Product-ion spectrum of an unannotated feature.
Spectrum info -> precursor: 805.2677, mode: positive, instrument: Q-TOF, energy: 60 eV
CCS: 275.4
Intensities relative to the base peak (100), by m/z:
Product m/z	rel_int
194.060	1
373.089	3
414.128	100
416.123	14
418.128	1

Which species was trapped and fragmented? [2M+Na]+. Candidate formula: C19H25N3O2S2. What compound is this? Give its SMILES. C=CCn1c(SCC(=O)NC2CCCCC2)nc2sc(CC)cc2c1=O. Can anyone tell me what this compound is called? N-cyclohexyl-2-{[6-ethyl-4-oxo-3-(prop-2-en-1-yl)-3H,4H-thieno[2,3-d]pyrimidin-2-yl]sulfanyl}acetamide.
